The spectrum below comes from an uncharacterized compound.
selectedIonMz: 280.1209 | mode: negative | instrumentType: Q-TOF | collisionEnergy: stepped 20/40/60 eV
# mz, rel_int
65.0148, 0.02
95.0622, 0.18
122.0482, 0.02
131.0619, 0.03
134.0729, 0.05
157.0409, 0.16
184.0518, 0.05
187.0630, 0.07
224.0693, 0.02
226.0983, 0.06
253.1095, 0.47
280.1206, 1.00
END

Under [M-H]-, neutral M equals 280.1209 + 1.0073 = 281.1282 Da.
The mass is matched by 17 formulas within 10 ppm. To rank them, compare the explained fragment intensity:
C15H15N5O +1.8 ppm, 100%
C7H17ClFN9 +0.8 ppm, 91%
C12H16FN5O2 -2.2 ppm, 88%
C10H15F4N5 +6.5 ppm, 75%
C7H16F5N5O +2.4 ppm, 69%
Top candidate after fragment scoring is C15H15N5O at +1.8 ppm with RDBE 11.
Annotated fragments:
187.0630 C9H7N4O-, loss of C6H7N
184.0518 C10H6N3O-, loss of C5H8N2
95.0622 C5H7N2-, loss of C10H7N3O
Substructures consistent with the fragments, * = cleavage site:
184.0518 *C(=O)Nc1cnn(-c2ccccc2)c1
95.0622 *c1cc(CC)n[nH]1
Identified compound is 3-ethyl-N-(1-phenyl-1H-pyrazol-4-yl)-1H-pyrazole-5-carboxamide; C15H15N5O; CCc1cc(C(=O)Nc2cnn(-c3ccccc3)c2)[nH]n1
